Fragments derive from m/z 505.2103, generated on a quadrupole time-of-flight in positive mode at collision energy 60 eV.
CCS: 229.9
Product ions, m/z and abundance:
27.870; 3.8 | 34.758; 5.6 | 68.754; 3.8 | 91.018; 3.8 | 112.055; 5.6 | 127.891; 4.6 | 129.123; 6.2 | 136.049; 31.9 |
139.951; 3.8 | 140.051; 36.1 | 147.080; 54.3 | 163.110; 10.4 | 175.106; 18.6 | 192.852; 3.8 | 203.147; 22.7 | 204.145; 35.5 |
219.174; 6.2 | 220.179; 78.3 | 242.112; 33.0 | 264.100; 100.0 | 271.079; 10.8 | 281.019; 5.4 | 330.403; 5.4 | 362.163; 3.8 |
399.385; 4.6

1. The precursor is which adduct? [2M+Na]+
2. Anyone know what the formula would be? C15H15NO2
3. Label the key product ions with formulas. 264.100 C15H15NNaO2+, 140.051 C10H6N+
4. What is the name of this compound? 1-(furan-2-carbonyl)-2,3,4,5-tetrahydro-1H-1-benzazepine
5. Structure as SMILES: O=C(c1ccco1)N1CCCCc2ccccc21
